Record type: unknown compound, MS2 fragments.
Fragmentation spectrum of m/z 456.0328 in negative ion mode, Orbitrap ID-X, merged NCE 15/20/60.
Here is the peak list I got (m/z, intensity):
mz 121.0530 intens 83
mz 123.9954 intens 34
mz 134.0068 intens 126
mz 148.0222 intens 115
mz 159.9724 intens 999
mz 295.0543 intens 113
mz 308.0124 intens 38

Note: [M-H]- assumed; M = 456.0328 + 1.0073 = 457.0401 Da.
formula_candidates=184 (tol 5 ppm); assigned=C22H17Cl2N3O2S; error=-3.9 ppm; rdbe=15
Here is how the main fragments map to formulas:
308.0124 C14H10Cl2N2O2-, loss of C8H6NS
295.0543 C16H11N2O2S-, loss of C6H5Cl2N
159.9724 C6H4Cl2N-, loss of C16H12N2O2S
148.0222 C8H6NS-, loss of C14H10Cl2N2O2
134.0068 C7H4NS-, loss of C15H12Cl2N2O2
123.9954 C6H3ClN-, loss of C16H13ClN2O2S
Structural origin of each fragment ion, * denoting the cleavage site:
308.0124 *Oc1ccc(NC(=O)Nc2ccc(Cl)c(Cl)c2)c(C)c1
295.0543 *C(=O)Nc1ccc(OCc2nc3ccccc3s2)cc1C
159.9724 *Nc1ccc(Cl)c(Cl)c1
148.0222 *Cc1nc2ccccc2s1
Our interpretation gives diflapolin (C22H17Cl2N3O2S): Cc1cc(OCc2nc3ccccc3s2)ccc1NC(=O)Nc1ccc(Cl)c(Cl)c1
